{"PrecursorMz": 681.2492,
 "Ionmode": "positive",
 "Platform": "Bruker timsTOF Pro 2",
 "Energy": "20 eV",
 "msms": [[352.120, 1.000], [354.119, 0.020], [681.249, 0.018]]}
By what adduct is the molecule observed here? [2M+Na]+
Molecular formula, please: C18H20ClN3O
